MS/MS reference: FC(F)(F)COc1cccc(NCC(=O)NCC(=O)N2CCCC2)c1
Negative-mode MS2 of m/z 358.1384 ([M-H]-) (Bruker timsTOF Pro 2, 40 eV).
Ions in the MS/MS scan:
99.0570(0.06), 102.0367(0.12), 107.0377(0.57), 120.0454(0.10), 120.0475(0.07), 121.0524(0.08), 130.0284(0.19), 137.0391(0.07), 144.0455(0.19), 150.0337(0.07), 150.0376(0.25), 162.0367(0.11), 170.0402(0.75), 170.0451(0.63), 190.0488(1.00), 204.0535(0.03), 275.1061(0.10), 338.1280(0.10)
CCS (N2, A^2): 190.0
